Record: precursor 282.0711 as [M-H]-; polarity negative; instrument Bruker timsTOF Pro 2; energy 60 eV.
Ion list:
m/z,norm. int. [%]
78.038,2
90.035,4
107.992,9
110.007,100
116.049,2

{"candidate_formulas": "C10H16F2NO4P (-0.4 ppm), C15H13N3OS (+1.6 ppm), C13H15FNO3P (+3.6 ppm), C20H10FN (-4.8 ppm), C10H19FNO3PS (-8.3 ppm); 35 CHNOPSFCl formulas within 10 ppm", "formula": "C15H13N3OS", "fragments": "110.007 C5H4NS-, 107.992 C5H2NS-, 90.035 C6H4N-", "smiles": "N#CCc1ccc(NC(=O)CSc2ccccn2)cc1", "name": "N-[4-(cyanomethyl)phenyl]-2-(pyridin-2-ylsulfanyl)acetamide"}
